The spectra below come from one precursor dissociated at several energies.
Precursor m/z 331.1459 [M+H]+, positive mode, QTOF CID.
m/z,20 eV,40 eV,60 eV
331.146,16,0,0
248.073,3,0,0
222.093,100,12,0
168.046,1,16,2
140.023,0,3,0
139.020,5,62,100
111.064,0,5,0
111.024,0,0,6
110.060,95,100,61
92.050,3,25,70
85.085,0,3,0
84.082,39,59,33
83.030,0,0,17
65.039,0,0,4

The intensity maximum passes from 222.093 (C12H13FNO2+) at low energy to 139.020 (C7H4FO2+) at high energy.
Question: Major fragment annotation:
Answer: 222.093 C12H13FNO2+, 168.046 C8H7FNO2+, 139.020 C7H4FO2+, 110.060 C6H8NO+, 92.050 C6H6N+, 84.082 C5H10N+, 83.030 C5H4F+
Question: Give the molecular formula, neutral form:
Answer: C18H19FN2O3
Question: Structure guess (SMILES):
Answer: Cc1cccc(OC2CCN(C(=O)c3c(O)cccc3F)CC2)n1
